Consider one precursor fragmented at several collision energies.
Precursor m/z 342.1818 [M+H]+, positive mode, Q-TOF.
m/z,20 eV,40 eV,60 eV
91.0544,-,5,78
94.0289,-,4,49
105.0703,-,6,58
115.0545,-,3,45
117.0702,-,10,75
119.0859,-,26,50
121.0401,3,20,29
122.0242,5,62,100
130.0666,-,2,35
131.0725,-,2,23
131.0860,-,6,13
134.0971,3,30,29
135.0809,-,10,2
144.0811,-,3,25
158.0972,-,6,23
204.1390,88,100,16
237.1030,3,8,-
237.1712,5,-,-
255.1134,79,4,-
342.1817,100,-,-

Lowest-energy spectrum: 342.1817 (C19H24N3O3+) on top. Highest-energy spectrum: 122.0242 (C6H4NO2+) on top.
FRAGMENTS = 255.1134 C15H15N2O2+, 204.1390 C13H18NO+, 158.0972 C11H12N+, 144.0811 C10H10N+, 134.0971 C9H12N+, 131.0860 C10H11+, 131.0725 C9H9N+, 130.0666 C9H8N+
FORMULA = C19H23N3O3
SMILES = Cc1ccc(C(CN2CCOCC2)NC(=O)c2cccnc2O)cc1
NAME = 2-hydroxy-N-[1-(4-methylphenyl)-2-(morpholin-4-yl)ethyl]pyridine-3-carboxamide
